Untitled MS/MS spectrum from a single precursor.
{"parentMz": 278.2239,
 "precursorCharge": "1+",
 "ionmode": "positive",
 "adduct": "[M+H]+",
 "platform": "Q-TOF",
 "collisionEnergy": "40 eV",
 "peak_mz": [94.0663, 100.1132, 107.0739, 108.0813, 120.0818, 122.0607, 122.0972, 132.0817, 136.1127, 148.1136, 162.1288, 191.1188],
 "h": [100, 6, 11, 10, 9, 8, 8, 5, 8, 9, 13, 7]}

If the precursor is [M+H]+, then M = 278.2239 - 1.0073 = 277.2166 Da.
There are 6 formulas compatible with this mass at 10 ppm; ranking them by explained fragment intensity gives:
C16H27N3O +4.4 ppm, 100%
C9H24FN9 +9.9 ppm, 24%
C13H28FN3O2 +0.2 ppm, 3%
C9H24FN9 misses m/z 122.0607; C16H27N3O gets it as C7H8NO+.
Going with C16H27N3O here - most fragments fit it, +4.4 ppm off, RDBE 5.
Explaining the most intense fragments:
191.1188 C11H15N2O+, loss of C5H13N
136.1127 C9H14N+, loss of C7H14N2O
122.0972 C8H12N+, loss of C8H16N2O
122.0607 C7H8NO+, loss of C9H20N2
120.0818 C8H10N+, loss of C8H18N2O
108.0813 C7H10N+, loss of C9H18N2O
107.0739 C7H9N+, loss of C9H19N2O
100.1132 C6H14N+, loss of C10H14N2O
94.0663 C6H8N+, loss of C10H20N2O
These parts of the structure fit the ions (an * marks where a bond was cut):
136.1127 *C(C)CCc1cccn1C
108.0813 *CCc1cccn1C
107.0739 *CCc1cccn1C
100.1132 *N(C)C(C)C1CC1
Verdict: CC(CCc1cccn1C)NC(=O)N(C)C(C)C1CC1 (formula C16H27N3O).
